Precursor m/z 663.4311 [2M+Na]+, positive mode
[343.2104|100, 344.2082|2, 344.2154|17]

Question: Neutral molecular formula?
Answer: C17H28N4O2
Question: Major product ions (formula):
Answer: 343.2104 C17H28N4NaO2+
Question: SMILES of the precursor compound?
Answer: CCOc1ccc(N2CCCC(CNC(=O)C(C)(C)C)C2)nn1
Question: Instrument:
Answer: Bruker timsTOF Pro 2
Question: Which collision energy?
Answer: stepped 20/40/60 eV
Question: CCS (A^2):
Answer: 244.2
